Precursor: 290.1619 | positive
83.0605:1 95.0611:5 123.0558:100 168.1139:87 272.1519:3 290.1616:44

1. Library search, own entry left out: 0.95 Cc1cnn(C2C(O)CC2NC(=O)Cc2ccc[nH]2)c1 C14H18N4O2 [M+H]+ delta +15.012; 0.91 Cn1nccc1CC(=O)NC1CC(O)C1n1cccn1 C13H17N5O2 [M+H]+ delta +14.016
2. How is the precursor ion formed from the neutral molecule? [M+H]+
3. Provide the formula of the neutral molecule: C14H19N5O2
4. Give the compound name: N-[(1S,2R,3R)-3-hydroxy-2-(4-methyl-1H-pyrazol-1-yl)cyclobutyl]-2-(5-methyl-1H-imidazol-4-yl)acetamide
5. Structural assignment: Cc1cnn(C2C(O)CC2NC(=O)Cc2nc[nH]c2C)c1
6. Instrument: Bruker timsTOF Pro 2
7. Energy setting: 20 eV
8. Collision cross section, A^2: 175.0
